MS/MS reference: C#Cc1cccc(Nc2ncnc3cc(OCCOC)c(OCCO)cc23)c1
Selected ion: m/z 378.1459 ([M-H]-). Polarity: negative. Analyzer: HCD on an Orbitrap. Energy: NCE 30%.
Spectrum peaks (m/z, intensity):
274.061, 57
275.069, 51
276.077, 41
288.077, 15
289.085, 2
301.085, 3
302.092, 47
318.087, 3
333.110, 100
334.118, 88
378.144, 27
